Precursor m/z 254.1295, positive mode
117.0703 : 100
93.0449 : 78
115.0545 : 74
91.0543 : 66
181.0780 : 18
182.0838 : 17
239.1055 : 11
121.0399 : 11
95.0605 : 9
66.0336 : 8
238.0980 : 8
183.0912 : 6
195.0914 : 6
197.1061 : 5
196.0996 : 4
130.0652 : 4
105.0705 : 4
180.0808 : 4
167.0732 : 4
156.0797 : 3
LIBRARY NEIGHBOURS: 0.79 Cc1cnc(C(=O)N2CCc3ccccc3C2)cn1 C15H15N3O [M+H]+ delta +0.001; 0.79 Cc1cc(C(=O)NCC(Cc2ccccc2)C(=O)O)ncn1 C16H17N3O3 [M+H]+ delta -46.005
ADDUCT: [M+H]+
CANDIDATE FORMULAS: C15H15N3O (+2.8 ppm), C10H15F4N3 (+8.0 ppm), C11H21ClFNO2 (-8.9 ppm); 11 CHNOPSFCl formulas within 10 ppm
FORMULA: C15H15N3O
DIAGNOSTIC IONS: 91.0543 = benzyl/tropylium
RDBE: 10
SMILES: Cc1cnc(C(=O)NCC2Cc3ccccc32)cn1
INSTRUMENT: Bruker timsTOF Pro 2
COLLISION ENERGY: 40 eV
CCS: 154.5
